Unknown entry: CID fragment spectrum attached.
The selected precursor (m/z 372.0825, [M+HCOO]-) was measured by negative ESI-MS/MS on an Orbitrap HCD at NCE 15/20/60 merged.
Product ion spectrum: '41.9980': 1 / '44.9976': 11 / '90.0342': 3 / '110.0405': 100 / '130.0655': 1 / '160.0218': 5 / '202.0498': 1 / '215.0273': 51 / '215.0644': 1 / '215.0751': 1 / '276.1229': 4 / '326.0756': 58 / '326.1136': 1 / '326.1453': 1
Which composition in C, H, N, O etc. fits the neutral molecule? C17H14FN3OS. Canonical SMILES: O=C(NCc1cccnc1-c1cccs1)Nc1ccccc1F.
